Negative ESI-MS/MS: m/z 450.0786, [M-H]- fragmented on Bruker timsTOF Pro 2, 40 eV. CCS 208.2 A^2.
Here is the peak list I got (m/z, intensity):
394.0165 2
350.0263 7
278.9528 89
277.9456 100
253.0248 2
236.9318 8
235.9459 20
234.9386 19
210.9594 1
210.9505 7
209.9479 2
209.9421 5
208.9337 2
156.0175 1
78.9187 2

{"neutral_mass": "451.0855", "precursor_ion": "C18H21BrN5O4-", "fragments": "350.0263 C13H13BrN5O2-; 278.9528 C9H4BrN4O2-; 210.9505 C7H4BrN2O-", "neutral_losses": "C5H8O2 (a Boc group, as isobutene + CO2) to 350.0263", "diagnostic_ions": "78.9187 = bromide", "formula": "C18H22BrN5O4", "rdbe": "10", "groups": "carbamate, benzene ring, imidazole, aryl bromide", "smiles": "CC(C)C(NC(=O)OC(C)(C)C)c1noc(-c2cc(Br)cc3[nH]c(=O)[nH]c23)n1"}
